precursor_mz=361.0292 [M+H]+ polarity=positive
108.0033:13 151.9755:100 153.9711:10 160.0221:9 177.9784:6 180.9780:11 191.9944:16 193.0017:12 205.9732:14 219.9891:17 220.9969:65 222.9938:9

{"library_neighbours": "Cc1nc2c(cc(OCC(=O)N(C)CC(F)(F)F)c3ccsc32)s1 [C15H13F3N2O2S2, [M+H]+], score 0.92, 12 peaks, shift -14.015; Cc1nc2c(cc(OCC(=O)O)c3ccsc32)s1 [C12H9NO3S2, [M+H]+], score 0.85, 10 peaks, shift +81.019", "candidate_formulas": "C9H17N2O7PS2 (+1.2 ppm), C14H11F3N2O2S2 (+1.4 ppm), C10H13N6O3PS2 (-2.5 ppm), C15H14ClFO5S (-4.2 ppm), C10H15Cl2F5N2S (-9.4 ppm); 168 CHNOPSFCl formulas within 10 ppm", "formula": "C14H11F3N2O2S2", "smiles": "Cc1nc2c(cc(OCC(=O)NCC(F)(F)F)c3ccsc32)s1", "instrument": "Bruker timsTOF Pro 2", "collision_energy": "60 eV", "ccs": "175.1"}
